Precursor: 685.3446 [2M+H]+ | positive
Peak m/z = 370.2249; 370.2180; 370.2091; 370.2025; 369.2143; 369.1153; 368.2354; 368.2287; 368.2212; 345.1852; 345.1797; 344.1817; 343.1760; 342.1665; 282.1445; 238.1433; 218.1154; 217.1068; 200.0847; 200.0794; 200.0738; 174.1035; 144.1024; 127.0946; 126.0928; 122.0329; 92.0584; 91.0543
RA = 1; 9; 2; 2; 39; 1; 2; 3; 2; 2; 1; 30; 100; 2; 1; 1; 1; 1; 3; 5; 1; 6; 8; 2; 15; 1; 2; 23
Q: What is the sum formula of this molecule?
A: C18H22N4O3
Q: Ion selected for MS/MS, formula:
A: C36H45N8O6+
Q: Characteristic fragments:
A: 91.0543 = benzyl/tropylium
Q: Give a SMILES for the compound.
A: O=C(Nc1cnn(Cc2ccccc2)c1)NC1CCC(C(=O)O)CC1
Q: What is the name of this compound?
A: 4-{[(1-benzyl-1H-pyrazol-4-yl)carbamoyl]amino}cyclohexane-1-carboxylic acid
Q: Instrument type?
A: Bruker timsTOF Pro 2
Q: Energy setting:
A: 20/40/60 eV combined
Q: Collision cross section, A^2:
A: 267.6
